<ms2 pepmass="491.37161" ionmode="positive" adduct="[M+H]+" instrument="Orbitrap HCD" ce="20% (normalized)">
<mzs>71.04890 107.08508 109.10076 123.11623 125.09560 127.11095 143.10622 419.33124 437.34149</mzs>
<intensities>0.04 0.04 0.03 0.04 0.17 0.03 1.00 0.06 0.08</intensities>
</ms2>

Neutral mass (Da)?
490.3658
PRECURSOR_FORMULA:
C30H51O5+
Exercise: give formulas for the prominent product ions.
437.34149 C30H45O2+, 143.10622 C8H15O2+, 125.09560 C8H13O+
What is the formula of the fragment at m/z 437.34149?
C30H45O2+
Neutral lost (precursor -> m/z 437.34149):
H6O3
Which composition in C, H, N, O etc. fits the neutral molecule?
C30H50O5
What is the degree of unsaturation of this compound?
6
What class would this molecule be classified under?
Prenol lipids / Terpene glycosides
Biosynthetic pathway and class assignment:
Terpenoids / Triterpenoids / Cycloartane triterpenoids
Substructure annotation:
alcohol; steroid-type tetracycle
Identify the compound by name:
Cycloastragenol
Structure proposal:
CC(C)(O)C1CCC(C)(C2C(O)CC3(C)C4CC(O)C5C(C)(C)C(O)CCC56CC46CCC23C)O1
